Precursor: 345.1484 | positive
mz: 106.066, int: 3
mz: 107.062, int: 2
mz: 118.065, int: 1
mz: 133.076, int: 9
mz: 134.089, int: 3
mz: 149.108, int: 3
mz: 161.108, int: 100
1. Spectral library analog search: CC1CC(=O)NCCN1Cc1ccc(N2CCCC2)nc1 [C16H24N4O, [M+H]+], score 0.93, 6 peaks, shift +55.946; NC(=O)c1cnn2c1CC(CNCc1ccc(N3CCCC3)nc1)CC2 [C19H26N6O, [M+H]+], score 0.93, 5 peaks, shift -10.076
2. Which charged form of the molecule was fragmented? [M+H]+
3. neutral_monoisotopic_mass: 344.1404
4. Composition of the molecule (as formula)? C18H21ClN4O
5. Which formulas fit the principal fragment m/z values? 161.108 C10H13N2+; 149.108 C9H13N2+; 133.076 C8H9N2+
6. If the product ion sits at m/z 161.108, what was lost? C8H9ClN2O
7. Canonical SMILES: CC(=O)Nc1cc(NCc2ccc(N3CCCC3)nc2)ccc1Cl
8. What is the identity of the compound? N-[2-chloro-5-({[6-(pyrrolidin-1-yl)pyridin-3-yl]methyl}amino)phenyl]acetamide
9. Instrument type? Bruker timsTOF Pro 2
10. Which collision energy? 40 eV
11. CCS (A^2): 179.8
